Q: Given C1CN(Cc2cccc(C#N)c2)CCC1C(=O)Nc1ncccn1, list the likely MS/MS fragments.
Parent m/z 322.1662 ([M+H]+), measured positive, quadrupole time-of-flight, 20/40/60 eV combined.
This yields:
m (5–30 %) at m/z 82.0661 89.0392 96.0562 199.1237 322.1668.
s (> 30 %) at m/z 116.0502 227.1188.
Ion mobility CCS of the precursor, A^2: 181.5
